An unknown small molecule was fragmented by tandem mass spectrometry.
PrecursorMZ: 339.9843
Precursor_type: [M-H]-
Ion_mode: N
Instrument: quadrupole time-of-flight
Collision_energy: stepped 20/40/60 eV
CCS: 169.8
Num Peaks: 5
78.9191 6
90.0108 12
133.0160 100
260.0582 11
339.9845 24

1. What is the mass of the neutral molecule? 340.9912
2. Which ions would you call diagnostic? 78.9191 = bromide
3. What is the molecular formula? C14H8BrN5O
4. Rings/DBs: 13
5. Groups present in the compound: amide, nitrile, benzene ring, pyridine, pyrazole, aryl bromide
6. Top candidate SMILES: N#Cc1cn[nH]c1NC(=O)c1nc2ccccc2cc1Br
